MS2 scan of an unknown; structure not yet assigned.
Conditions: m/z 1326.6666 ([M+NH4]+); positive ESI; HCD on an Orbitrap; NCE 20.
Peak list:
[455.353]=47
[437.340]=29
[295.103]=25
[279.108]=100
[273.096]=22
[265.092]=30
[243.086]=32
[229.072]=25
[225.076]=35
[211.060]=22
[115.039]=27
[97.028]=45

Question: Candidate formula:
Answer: C62H100O29
Question: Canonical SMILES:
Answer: CC1OC(OC2C(OC(=O)C34CCC(C)(C)CC3C3=CCC5C6(C)CCC(OC7OC(COC8OCC(O)C(O)C8O)C(O)C(O)C7O)C(C)(C)C6CCC5(C)C3(C)CC4O)OCC(O)C2O)C(O)C(O)C1OC1OCC(O)C(OC2OCC(O)C(O)C2O)C1O
Question: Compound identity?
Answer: Astersaponin F
